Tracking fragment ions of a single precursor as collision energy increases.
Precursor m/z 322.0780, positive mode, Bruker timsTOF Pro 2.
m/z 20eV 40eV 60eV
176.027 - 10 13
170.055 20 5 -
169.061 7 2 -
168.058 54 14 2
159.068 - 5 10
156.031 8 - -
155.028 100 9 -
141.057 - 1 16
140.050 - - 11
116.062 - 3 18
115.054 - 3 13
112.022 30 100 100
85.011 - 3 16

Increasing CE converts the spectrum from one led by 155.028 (C6H7N2OS+) to one led by 112.022 (C5H6NS+).
ADDUCT	[M+H]+
FRAGMENTS	176.027 C10H7ClN+, 168.058 C9H11ClN+, 155.028 C6H7N2OS+, 141.057 C10H7N+, 140.050 C10H6N+, 116.062 C9H8+, 115.054 C9H7+, 112.022 C5H6NS+
FORMULA	C15H16ClN3OS
SMILES	C(=O)(NCc1ncc(C)s1)N1CCc2cc(Cl)ccc2C1
NAME	6-chloro-N-[(5-methyl-1,3-thiazol-2-yl)methyl]-1,2,3,4-tetrahydroisoquinoline-2-carboxamide
